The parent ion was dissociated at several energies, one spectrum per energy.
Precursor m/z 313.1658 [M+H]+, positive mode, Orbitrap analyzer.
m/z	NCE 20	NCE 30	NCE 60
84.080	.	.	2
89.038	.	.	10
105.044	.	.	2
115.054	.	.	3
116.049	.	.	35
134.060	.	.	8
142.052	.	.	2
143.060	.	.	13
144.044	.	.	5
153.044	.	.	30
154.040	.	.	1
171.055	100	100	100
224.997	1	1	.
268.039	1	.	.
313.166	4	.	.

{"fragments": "171.055 C10H7N2O+; 153.044 C10H5N2+; 143.060 C9H7N2+; 116.049 C8H6N+", "formula": "C17H20N4O2", "smiles": "c1cccc(-c2cn[nH]c2)c1C(=O)NC1CCN(C(C)=O)CC1"}
